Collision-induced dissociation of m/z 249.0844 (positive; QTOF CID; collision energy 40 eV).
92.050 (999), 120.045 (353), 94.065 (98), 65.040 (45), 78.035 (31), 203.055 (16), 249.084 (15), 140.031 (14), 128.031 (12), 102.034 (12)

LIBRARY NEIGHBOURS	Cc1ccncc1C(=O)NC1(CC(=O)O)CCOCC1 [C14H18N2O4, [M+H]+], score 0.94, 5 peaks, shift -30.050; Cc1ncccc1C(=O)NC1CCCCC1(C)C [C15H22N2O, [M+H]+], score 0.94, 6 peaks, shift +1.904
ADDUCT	[M+H]+
FORMULA	C13H10F2N2O
PRECURSOR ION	C13H11F2N2O+
SMILES	Cc1ncccc1C(=O)Nc1cccc(F)c1F
